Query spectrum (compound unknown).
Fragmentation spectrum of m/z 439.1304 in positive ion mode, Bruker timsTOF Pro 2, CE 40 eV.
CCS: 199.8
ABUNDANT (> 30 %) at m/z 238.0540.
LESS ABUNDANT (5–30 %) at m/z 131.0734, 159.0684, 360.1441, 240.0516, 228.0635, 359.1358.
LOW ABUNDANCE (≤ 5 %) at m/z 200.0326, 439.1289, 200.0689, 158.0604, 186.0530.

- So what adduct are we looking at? [M+H]+
- Theoretical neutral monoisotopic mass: 438.1225
- Precursor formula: C21H22F3N2O3S+
- Top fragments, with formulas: 359.1358 C20H18F3N2O+, 238.0540 C11H12NO3S+, 228.0635 C11H9F3NO+, 159.0684 C10H9NO+, 131.0734 C9H9N+
- What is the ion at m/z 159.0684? C10H9NO+
- The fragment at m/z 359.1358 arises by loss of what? CH4O2S
- Deduce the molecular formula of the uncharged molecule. C21H21F3N2O3S
- What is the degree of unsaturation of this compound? 11
- What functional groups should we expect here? amide, aniline nitrogen, sulfonamide, benzene ring, trifluoromethyl
- Structure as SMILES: CS(=O)(=O)N1CCCc2cc(C(=O)N3CCCc4cc(C(F)(F)F)ccc43)ccc21
- Which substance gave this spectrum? 1-methanesulfonyl-6-[6-(trifluoromethyl)-1,2,3,4-tetrahydroquinoline-1-carbonyl]-1,2,3,4-tetrahydroquinoline
